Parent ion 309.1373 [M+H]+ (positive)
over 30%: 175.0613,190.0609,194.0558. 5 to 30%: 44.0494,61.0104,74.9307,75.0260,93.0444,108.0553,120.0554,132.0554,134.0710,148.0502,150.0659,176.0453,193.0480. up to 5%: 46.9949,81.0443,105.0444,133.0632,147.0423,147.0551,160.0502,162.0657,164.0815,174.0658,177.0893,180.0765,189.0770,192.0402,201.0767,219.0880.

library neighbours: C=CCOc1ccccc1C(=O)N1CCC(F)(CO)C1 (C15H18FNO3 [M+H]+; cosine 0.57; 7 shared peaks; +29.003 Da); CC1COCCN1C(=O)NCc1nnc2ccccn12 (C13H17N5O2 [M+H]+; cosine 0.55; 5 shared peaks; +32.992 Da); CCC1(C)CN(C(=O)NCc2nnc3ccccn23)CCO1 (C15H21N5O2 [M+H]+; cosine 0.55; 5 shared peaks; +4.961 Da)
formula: C14H20N4O2S
fragments: 190.0609 C9H8N3O2+, 176.0453 C8H6N3O2+, 175.0613 C8H7N4O+, 150.0659 C7H8N3O+, 148.0502 C7H6N3O+, 132.0554 C7H6N3+, 75.0260 C3H7S+, 61.0104 C2H5S+
smiles: COc1c(C(=O)NCCSC(C)C)cnc2c1cnn2C
instrument: Orbitrap ID-X
collision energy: NCE 60
